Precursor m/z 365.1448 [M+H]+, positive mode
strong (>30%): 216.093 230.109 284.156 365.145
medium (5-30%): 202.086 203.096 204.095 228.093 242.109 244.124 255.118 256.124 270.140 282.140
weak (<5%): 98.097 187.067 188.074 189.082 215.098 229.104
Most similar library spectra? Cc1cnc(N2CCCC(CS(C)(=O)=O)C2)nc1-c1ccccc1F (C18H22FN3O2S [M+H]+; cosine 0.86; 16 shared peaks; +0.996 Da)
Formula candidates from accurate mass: C18H25N2O2PS (+0.2 ppm), C17H27ClFO3P (+1.3 ppm), C17H21FN4O2S (+1.6 ppm), C9H26ClFN8S2 (-5.3 ppm); 100 CHNOPSFCl formulas within 10 ppm
Write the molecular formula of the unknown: C17H21FN4O2S
List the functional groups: sulfonamide; benzene ring; piperidine; pyrimidine; aryl fluoride
Report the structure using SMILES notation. Cc1cnc(N2CCC(CS(N)(=O)=O)CC2)nc1-c1ccccc1F
MS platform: Bruker timsTOF Pro 2
Energy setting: 40 eV
Collision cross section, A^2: 185.9
